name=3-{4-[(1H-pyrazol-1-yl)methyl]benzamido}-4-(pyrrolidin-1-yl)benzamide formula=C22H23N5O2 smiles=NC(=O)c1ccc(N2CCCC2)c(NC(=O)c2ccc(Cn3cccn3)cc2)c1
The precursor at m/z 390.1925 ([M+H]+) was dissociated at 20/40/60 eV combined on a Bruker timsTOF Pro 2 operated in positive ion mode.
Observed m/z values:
LARGE [30-100%]: 157.0764,185.0715,373.1676
MEDIUM [5-30%]: 77.0392,79.0298,105.0340,130.0655,156.0689,189.1028,390.1936
SMALL [0-5%]: 89.0393,305.1293
